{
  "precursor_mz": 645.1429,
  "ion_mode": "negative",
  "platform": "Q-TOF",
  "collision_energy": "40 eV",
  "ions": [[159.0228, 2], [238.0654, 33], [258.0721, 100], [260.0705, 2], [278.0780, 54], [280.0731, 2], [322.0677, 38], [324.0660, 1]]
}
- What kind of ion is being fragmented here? [2M-H]-
- Formula: C11H15F2N3O4S
- Major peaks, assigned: 278.0780 C10H14F2N3O2S-, 258.0721 C10H13FN3O2S-, 238.0654 C10H12N3O2S-
- Substructure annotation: carboxylic acid, sulfonamide, piperidine, pyrazole
- Predicted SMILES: O=S(=O)(c1cn(C)nc1C)N1CCC(F)(F)C(C(=O)O)C1
